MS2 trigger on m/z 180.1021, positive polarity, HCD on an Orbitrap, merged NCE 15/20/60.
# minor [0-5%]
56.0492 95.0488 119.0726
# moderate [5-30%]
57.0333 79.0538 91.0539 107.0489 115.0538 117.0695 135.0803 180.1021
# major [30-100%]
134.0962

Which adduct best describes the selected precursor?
[M+H]+
Candidate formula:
C10H13NO2
What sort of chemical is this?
Phenylpropanoids and polyketides / Phenylpropanoic acids
Proposed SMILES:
CC(c1ccccc1)C(N)C(=O)O
